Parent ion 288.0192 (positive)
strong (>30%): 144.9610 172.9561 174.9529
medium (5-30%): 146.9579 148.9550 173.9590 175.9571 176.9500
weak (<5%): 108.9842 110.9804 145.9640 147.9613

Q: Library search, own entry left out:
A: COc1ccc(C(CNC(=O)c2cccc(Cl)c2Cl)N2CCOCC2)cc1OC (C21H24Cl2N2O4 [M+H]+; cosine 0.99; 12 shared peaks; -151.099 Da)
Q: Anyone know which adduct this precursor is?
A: [M+H]+
Q: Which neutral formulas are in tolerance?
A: C12H11Cl2NO3 (+1.1 ppm), C13H6ClN3O3 (+7.5 ppm), C8H11F2NO4S2 (+7.6 ppm), C7H11ClFN3O4S (-8.2 ppm); 46 CHNOPSFCl formulas within 10 ppm
Q: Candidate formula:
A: C12H11Cl2NO3
Q: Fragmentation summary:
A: 172.9561 C7H3Cl2O+; 144.9610 C6H3Cl2+
Q: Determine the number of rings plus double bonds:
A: 7
Q: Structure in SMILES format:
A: O=C(O)C1CCN(C(=O)c2ccc(Cl)c(Cl)c2)C1
Q: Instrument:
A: Bruker timsTOF Pro 2
Q: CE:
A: 40 eV
Q: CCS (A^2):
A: 161.8
